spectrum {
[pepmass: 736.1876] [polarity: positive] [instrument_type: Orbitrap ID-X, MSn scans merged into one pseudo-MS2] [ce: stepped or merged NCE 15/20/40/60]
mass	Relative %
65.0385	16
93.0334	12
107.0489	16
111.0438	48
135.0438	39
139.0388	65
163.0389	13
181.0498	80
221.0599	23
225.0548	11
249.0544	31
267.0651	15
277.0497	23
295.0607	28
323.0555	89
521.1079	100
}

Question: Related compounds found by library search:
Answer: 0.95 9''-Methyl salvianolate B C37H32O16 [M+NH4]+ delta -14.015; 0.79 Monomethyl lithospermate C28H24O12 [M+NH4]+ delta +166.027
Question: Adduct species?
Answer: [M+NH4]+
Question: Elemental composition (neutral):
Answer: C36H30O16
Question: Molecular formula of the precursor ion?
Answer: C36H34NO16+
Question: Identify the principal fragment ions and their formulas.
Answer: 521.1079 C27H21O11+, 323.0555 C18H11O6+, 181.0498 C9H9O4+, 139.0388 C7H7O3+, 111.0438 C6H7O2+
Question: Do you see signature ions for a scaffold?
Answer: 107.0489 = hydroxybenzyl
Question: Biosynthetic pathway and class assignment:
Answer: Shikimates and Phenylpropanoids > Lignans > Neolignans
Question: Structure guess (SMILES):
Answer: Oc1ccc(C2Oc3c(O)ccc(C=CC(=O)OC(Cc4ccc(O)c(O)c4)C(=O)O)c3C2C(=O)OC(Cc2ccc(O)c(O)c2)C(=O)O)cc1O
Question: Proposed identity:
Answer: Salvianolic acid B
Question: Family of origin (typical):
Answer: Lamiaceae
